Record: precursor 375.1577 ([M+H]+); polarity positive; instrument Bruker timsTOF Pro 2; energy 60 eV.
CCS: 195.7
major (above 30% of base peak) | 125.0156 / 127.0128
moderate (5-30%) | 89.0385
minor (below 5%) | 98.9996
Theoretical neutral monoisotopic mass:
374.1510
Looking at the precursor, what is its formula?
C19H24ClN4O2+
Formula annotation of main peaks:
125.0156 C7H6Cl+, 89.0385 C7H5+
Give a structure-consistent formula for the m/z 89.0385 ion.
C7H5+
Which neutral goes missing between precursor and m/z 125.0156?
C12H18N4O2
Fingerprint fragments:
125.0156 = chlorobenzyl
Chemical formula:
C19H23ClN4O2
Calculate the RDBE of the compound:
10
Which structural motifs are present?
amide, benzene ring, pyrazole, aryl chloride
Translate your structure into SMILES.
Cc1nn(Cc2ccc(Cl)cc2)c(C)c1C(=O)NC1CCC(C(N)=O)C1
So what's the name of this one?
rac-N-[(1R,3S)-3-carbamoylcyclopentyl]-1-[(4-chlorophenyl)methyl]-3,5-dimethyl-1H-pyrazole-4-carboxamide
